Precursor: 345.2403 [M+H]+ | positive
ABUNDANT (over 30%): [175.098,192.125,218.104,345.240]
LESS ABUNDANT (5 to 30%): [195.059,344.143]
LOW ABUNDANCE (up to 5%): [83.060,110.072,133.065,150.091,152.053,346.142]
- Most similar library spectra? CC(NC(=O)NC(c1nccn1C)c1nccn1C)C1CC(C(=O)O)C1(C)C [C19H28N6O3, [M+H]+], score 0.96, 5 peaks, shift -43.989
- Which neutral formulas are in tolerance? C18H28N6O (+1.6 ppm), C17H32F4O2 (-2.4 ppm), C23H30F2 (+4.3 ppm), C20H34F2S (-5.5 ppm); 18 CHNOPSFCl formulas within 10 ppm
- Which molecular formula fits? C18H28N6O
- Enter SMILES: Cn1ccnc1C(NC(=O)NC1(C)C(C)(C)C1(C)C)c1nccn1C
- Which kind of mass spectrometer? Bruker timsTOF Pro 2
- Energy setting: 20 eV
- CCS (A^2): 183.0
